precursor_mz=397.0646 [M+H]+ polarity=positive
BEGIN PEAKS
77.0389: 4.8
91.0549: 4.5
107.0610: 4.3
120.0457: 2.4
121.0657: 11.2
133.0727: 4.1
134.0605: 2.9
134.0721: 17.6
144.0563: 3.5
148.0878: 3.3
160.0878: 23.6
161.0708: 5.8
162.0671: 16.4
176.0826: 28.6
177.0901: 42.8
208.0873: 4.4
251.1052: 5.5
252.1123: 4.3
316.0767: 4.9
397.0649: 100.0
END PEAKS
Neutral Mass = 396.0562
Formula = C15H16N4O5S2
Precursor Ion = C15H17N4O5S2+
Fragments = 176.0826 C9H10N3O+, 160.0878 C9H10N3+, 134.0721 C7H8N3+
Diagnostic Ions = 77.0389 = phenyl
Smiles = Cc1ccc(-c2n[nH]c(NS(=O)(=O)c3ccc(S(N)(=O)=O)cc3)c2C)o1
Instrument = Bruker timsTOF Pro 2
Collision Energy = stepped 20/40/60 eV
Ccs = 197.0
